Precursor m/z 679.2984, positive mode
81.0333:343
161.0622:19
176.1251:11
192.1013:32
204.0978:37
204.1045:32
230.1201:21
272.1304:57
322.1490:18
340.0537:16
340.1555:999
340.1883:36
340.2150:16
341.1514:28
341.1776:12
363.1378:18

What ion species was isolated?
[2M+H]+
Q: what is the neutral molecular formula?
C20H21NO4
Note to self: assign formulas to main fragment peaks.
340.1555 C20H22NO4+; 272.1304 C16H18NO3+; 81.0333 C5H5O+
What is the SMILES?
CCc1ccc(OCC(=O)N(Cc2ccco2)Cc2ccco2)cc1
Instrument:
Bruker timsTOF Pro 2
Which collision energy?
20/40/60 eV combined
Collision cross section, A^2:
258.7
